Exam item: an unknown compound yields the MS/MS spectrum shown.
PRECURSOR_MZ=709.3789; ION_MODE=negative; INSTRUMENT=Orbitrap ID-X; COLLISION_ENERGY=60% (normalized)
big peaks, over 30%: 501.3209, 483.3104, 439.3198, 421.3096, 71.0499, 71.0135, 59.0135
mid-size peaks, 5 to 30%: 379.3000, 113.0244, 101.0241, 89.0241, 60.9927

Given [M+HCOO]-, one obtains M = 709.3789 - 44.9982 = 664.3807 Da.
The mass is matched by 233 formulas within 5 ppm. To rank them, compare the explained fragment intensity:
C37H57FO7S -0.3 ppm, 100%
C33H48N10O5 -0.3 ppm, 100%
C33H56N6O4S2 +0.4 ppm, 100%
C41H52N4O2S -0.6 ppm, 100%
C36H56O11 -2.4 ppm, 100%
Equal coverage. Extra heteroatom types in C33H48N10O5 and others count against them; C36H56O11 stands (-2.4 ppm, RDBE 9).
The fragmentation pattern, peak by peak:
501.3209 C30H45O6-, loss of C7H12O7
483.3104 C30H43O5-, loss of C7H14O8
439.3198 C29H43O3-, loss of C8H14O10
421.3096 C29H41O2-, loss of C8H16O11
101.0241 C4H5O3-, loss of C33H52O10
89.0241 C3H5O3-, loss of C34H52O10
71.0499 C4H7O-, loss of C33H50O12
71.0135 C3H3O2-, loss of C34H54O11
59.0135 C2H3O2-, loss of C35H54O11; acetate or sugar cross-ring ion
These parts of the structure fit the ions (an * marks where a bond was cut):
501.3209 *OC(=O)C12CCC(C)C(C)(O)C1C1=CCC3C4(C)CCC(O)C(C)(C(=O)O)C4CCC3(C)C1(C)CC2
483.3104 *C(=O)C12CCC(C)C(C)(O)C1C1=CCC3C4(C)CCC(O)C(C)(C(=O)O)C4CCC3(C)C1(C)CC2
101.0241 *C(O)C(*)(C)C(=O)O
71.0499 *C(C)C(*)(C)O
Verdict: Ilexsaponin A1, formula C36H56O11, SMILES CC1CCC2(C(=O)OC3OC(CO)C(O)C(O)C3O)CCC3(C)C(=CCC4C5(C)CCC(O)C(C)(C(=O)O)C5CCC43C)C2C1(C)O.
